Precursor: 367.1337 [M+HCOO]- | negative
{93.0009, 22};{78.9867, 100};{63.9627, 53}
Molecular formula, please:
C16H22N2O3S
Elemental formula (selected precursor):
C17H23N2O5S-
Interpret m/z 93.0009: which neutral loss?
C15H18N2O3
Proposed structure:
CS(=O)(=O)CC(NC(=O)NC1C=CCCC1)c1ccccc1
MS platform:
Bruker timsTOF Pro 2
Energy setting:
60 eV
Collision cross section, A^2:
188.3
